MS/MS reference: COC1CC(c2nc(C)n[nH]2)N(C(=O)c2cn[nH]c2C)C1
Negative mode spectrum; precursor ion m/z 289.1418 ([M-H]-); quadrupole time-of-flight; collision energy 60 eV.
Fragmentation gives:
122.072/100 C6H8N3-
107.036/70 C4H3N4-
147.067/28 C7H7N4-
149.083/19 C7H9N4-
121.064/14
132.056/12 C7H6N3-
81.046/11 C4H5N2-
96.056/8 C4H6N3-
91.031/7 C5H3N2-
181.110/6 C8H13N4O-
82.041/6 C3H4N3-
108.057/6 C5H6N3-
123.067/5 C5H7N4-
95.048/4
106.041/3 C5H4N3-
66.035/3 C4H4N-
109.050/2 C4H5N4-
CCS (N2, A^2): 171.3
